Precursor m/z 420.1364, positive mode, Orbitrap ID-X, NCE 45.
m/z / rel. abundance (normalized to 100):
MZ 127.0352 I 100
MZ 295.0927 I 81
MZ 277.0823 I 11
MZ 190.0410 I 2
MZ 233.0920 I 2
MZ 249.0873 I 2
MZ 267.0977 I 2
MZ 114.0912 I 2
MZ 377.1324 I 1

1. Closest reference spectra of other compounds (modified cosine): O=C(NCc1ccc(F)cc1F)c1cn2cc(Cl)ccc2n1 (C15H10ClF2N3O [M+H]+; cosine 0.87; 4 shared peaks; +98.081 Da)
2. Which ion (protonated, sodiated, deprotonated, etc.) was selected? [M+H]+
3. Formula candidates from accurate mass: C20H19F2N3O5 (-0.4 ppm), C12H24Cl2F5N5O (+3.1 ppm), C11H24ClF5N5O2P (+3.6 ppm); 96 CHNOPSFCl formulas within 5 ppm
4. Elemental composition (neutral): C20H19F2N3O5
5. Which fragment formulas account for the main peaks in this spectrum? 127.0352 C7H5F2+
6. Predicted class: Pyridines and derivatives / Pyridinecarboxylic acids and derivatives
7. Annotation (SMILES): CC1CCOC2Cn3cc(C(=O)NCc4ccc(F)cc4F)c(=O)c(O)c3C(=O)N12
8. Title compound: Dolutegravir
